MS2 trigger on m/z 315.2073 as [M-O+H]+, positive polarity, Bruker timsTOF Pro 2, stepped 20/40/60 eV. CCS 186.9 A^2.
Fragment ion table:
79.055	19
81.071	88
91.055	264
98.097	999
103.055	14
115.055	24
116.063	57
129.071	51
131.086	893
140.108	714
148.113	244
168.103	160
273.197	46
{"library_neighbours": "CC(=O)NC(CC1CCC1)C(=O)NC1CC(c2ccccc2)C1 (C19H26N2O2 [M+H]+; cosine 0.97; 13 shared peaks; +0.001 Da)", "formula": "C19H26N2O3", "precursor_ion": "C19H27N2O2+", "groups": "amide, alcohol, benzene ring", "smiles": "CN(CC1CCCC1O)C(=O)C(=O)NCC1CC1c1ccccc1"}
